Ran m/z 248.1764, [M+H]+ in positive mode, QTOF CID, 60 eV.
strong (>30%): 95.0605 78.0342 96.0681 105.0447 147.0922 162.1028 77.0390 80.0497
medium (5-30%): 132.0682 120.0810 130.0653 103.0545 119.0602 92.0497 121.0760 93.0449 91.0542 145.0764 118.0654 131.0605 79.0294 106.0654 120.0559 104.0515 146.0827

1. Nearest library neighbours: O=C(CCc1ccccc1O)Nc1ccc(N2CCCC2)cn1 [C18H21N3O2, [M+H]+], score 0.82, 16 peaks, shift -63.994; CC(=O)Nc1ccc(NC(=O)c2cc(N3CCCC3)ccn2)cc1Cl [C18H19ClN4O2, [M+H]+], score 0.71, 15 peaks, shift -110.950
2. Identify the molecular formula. C14H21N3O
3. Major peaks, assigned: 162.1028 C9H12N3+; 147.0922 C9H11N2+; 132.0682 C8H8N2+; 130.0653 C9H8N+; 105.0447 C6H5N2+; 95.0605 C5H7N2+; 80.0497 C5H6N+; 78.0342 C5H4N+
4. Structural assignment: CCC(C)C(=O)Nc1ccc(N2CCCC2)cn1
